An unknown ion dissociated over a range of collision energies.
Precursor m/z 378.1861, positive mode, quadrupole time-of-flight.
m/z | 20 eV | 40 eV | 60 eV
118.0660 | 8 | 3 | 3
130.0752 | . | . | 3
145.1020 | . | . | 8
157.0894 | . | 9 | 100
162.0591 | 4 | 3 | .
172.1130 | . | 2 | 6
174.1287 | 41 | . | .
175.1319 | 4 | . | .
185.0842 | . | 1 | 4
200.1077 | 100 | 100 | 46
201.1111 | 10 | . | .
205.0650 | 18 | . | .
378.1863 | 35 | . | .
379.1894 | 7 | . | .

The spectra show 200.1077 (C13H14NO+) as the strongest signal at low energy, with 157.0894 (C11H11N+) taking its place at high energy.
adduct: [M+H]+
fragments: 200.1077 C13H14NO+, 174.1287 C12H16N+, 157.0894 C11H11N+
formula: C19H27N3O3S
smiles: CC(C)(C)c1ccc2cc(C(=O)NC3CCCN(S(C)(=O)=O)C3)[nH]c2c1
